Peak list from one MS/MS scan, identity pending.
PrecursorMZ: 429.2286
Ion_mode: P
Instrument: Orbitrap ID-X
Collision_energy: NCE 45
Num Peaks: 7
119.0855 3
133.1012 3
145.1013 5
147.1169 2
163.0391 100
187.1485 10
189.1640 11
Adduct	[M+H-H2O]+
Neutral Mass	446.2305
Precursor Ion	C25H33O6+
Fragments	189.1640 C14H21+; 187.1485 C14H19+; 163.0391 C9H7O3+
Formula	C25H34O7
Class	Organoheterocyclic compounds > Benzofurans
Groups	ester; aldehyde; phenol; alcohol; benzene ring
Smiles	CC(=O)OC1C(O)CC2(C)C(CCC(C)C23Cc2c(O)cc(CO)c(C=O)c2O3)C1(C)C
Reported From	Stachybotrys chartarum
